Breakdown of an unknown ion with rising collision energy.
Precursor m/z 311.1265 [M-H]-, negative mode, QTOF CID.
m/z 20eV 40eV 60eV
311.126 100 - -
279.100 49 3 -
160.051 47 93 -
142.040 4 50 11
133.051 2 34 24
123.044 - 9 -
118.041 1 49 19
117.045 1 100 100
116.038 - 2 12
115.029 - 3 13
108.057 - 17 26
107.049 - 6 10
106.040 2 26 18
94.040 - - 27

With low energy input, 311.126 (C15H15N6O2-) is the prominent product ion; with high energy input, 117.045 (C7H5N2-) is.
Question: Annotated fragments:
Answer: 279.100 C14H11N6O-; 160.051 C8H6N3O-; 142.040 C8H4N3-; 133.051 C6H5N4-; 118.041 C6H4N3-; 117.045 C7H5N2-; 116.038 C7H4N2-; 115.029 C7H3N2-
Question: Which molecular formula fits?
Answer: C15H16N6O2
Question: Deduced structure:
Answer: COC1CC(c2ncn[nH]2)N(C(=O)c2cccc3[nH]ncc23)C1
